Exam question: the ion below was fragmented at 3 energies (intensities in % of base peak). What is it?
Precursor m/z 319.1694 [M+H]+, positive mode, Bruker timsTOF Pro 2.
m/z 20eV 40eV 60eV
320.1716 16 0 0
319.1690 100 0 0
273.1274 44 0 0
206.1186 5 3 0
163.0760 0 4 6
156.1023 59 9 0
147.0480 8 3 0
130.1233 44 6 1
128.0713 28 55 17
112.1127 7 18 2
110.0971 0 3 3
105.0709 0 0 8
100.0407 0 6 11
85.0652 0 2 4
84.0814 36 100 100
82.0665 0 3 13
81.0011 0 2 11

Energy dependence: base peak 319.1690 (C14H27N2O4S+) at low CE -> 84.0814 (C5H10N+) at high CE.
Fragmentation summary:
273.1274 C12H21N2O3S+, 156.1023 C8H14NO2+, 130.1233 C7H16NO+, 128.0713 C6H10NO2+, 112.1127 C7H14N+, 84.0814 C5H10N+, 82.0665 C5H8N+, 81.0011 CH5O2S+
From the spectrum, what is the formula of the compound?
C14H26N2O4S
Which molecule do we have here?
4-ethoxy-N-{[1-(methanesulfonylmethyl)cyclopropyl]methyl}piperidine-1-carboxamide
Structure, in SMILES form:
CCOC1CCN(C(=O)NCC2(CS(C)(=O)=O)CC2)CC1
